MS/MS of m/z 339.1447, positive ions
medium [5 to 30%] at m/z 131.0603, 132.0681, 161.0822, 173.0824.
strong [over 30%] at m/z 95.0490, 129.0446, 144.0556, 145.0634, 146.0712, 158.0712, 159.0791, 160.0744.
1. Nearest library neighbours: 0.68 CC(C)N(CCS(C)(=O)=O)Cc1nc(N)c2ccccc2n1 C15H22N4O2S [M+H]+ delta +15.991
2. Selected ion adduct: [M+H]+
3. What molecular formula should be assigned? C18H18N4O3
4. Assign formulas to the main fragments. 158.0712 C9H8N3+; 145.0634 C8H7N3+; 129.0446 C8H5N2+
5. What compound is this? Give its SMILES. CCOc1ccccc1OCC(=O)NN=C1N=C(N)c2ccccc21
6. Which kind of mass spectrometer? Orbitrap ID-X
7. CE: 60% (normalized)
